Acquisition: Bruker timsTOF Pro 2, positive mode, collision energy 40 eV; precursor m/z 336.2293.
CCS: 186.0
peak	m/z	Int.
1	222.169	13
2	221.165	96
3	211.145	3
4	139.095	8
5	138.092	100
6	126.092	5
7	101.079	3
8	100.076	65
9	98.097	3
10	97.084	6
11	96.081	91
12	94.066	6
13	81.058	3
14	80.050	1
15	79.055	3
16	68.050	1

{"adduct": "[M+H]+", "formula": "C18H29N3O3", "groups": "amide; tertiary amine; piperidine; morpholine", "smiles": "CC(C)(C)c1cnc(CN2CCCCC2C(=O)N2CCOCC2)o1", "name": "4-{1-[(5-tert-butyl-1,3-oxazol-2-yl)methyl]piperidine-2-carbonyl}morpholine"}
